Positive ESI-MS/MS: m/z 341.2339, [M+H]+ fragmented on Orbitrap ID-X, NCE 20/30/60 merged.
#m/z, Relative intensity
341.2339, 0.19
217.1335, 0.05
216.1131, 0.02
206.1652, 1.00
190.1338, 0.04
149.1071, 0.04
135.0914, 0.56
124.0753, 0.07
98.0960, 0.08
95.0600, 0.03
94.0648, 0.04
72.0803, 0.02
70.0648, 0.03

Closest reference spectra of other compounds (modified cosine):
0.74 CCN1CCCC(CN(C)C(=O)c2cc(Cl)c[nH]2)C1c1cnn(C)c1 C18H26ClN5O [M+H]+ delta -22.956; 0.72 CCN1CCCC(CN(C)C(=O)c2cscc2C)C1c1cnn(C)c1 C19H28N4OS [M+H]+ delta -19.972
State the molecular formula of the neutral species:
C20H28N4O
Interpreted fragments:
206.1652 C12H20N3+; 135.0914 C8H11N2+; 98.0960 C6H12N+
Which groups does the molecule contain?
amide, tertiary amine, benzene ring, piperidine, pyrazole
Proposed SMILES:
CCC(C(=O)Nc1ccc(C)cc1)N1CCC(c2ccn(C)n2)CC1
